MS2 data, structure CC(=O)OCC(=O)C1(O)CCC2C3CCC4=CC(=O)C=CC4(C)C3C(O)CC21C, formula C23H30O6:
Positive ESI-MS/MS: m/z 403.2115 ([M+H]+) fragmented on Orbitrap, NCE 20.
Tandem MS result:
147.0800 100 C10H11O+
307.1693 57 C21H23O2+
289.1588 50 C21H21O+
279.1746 29 C20H23O+
223.1116 29 C16H15O+
173.0959 28 C12H13O+
237.1273 28 C17H17O+
265.1584 28 C19H21O+
171.0802 28 C12H11O+
385.2012 25 C23H29O5+
325.1802 23 C21H25O3+
239.1425 23 C17H19O+
101.0229 18 C4H5O3+
135.0799 15 C9H11O+
121.0644 14 C8H9O+
263.1424 14 C19H19O+
161.0958 11 C11H13O+
199.1112 10 C14H15O+
43.0176 9 C2H3O+
211.1113 8 C15H15O+
